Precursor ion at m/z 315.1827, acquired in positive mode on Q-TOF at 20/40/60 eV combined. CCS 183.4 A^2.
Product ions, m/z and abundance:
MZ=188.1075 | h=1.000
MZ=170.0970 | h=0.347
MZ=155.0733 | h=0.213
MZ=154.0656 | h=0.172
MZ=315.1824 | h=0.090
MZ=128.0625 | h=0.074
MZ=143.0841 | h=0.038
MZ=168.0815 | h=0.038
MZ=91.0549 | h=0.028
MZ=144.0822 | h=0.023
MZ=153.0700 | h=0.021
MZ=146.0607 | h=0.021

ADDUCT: [M+H]+
FORMULA: C17H22N4O2
SMILES: N1(c2ccc(C)cc2C(=O)Nc2cc(CO)nn2C)CCCC1
